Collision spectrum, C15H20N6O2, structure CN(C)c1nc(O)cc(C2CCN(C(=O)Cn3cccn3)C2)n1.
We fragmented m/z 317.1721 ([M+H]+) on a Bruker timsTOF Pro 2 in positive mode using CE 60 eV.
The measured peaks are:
mz,intensity,formula
71.062,19,
81.046,100,C4H5N2+
92.050,11,C6H6N+
94.066,30,C6H8N+
106.066,22,
108.045,15,C6H6NO+
110.061,54,C6H8NO+
120.045,11,C7H6NO+
122.061,35,
134.060,13,C8H8NO+
178.098,17,C9H12N3O+
180.113,23,C9H14N3O+
CCS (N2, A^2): 165.2
